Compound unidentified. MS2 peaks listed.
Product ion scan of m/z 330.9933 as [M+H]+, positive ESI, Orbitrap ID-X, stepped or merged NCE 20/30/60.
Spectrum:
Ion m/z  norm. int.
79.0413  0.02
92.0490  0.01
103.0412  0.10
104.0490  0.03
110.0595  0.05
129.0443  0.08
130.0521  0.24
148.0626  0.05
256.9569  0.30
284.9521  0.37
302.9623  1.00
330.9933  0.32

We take [M+H]+, so the intact neutral weighs 330.9933 - 1.0073 = 329.9860 Da.
The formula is C11H11IN2O2 (-1.5 ppm, RDBE 7).
Subformula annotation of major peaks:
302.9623 C9H8IN2O2+, loss of ethylene (C2H4)
284.9521 C9H6IN2O+, loss of ethanol (C2H6O)
256.9569 C8H6IN2+, loss of C3H6O2
148.0626 C8H8N2O+, loss of C3H4IO
130.0521 C8H6N2+, loss of C3H6IO2
129.0443 C8H5N2+, loss of C3H7IO2
In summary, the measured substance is n12cc(C)ccc1nc(C(=O)OCC)c2I, of composition C11H11IN2O2.
